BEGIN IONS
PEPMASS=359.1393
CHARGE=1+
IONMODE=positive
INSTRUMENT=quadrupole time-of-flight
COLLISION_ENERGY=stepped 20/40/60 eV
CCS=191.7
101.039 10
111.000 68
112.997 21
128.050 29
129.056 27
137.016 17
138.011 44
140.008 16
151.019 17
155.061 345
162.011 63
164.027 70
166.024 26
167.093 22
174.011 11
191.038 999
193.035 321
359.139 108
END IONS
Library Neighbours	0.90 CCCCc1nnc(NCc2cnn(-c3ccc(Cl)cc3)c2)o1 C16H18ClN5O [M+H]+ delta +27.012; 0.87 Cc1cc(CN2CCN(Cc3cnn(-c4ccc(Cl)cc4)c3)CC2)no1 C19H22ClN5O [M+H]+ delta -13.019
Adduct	[M+H]+
Neutral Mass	358.1309
Candidate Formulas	C10H18F4N8S (+2.5 ppm), C17H19ClN6O (+3.2 ppm), C9H23ClN8O3S (+5.0 ppm); 90 CHNOPSFCl formulas within 10 ppm
Formula	C17H19ClN6O
Groups	methoxy; tertiary amine; benzene ring; pyrrolidine; pyrazole; aryl chloride
Smiles	COC1CN(Cc2cnn(-c3ccc(Cl)cc3)c2)CC1c1c[nH]nn1
